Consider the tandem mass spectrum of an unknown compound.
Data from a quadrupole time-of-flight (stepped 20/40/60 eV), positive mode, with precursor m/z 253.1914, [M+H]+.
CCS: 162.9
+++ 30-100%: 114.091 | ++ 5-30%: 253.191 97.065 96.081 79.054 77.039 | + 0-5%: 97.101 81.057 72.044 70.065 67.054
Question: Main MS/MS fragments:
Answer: 114.091 C6H12NO+; 97.065 C6H9O+; 79.054 C6H7+
Question: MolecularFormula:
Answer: C14H24N2O2
Question: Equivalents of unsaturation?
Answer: 4
Question: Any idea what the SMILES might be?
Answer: O1C2CCC1C(NC(=O)NC1CCCCCC1)C2
Question: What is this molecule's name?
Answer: 1-cycloheptyl-3-{7-oxabicyclo[2.2.1]heptan-2-yl}urea
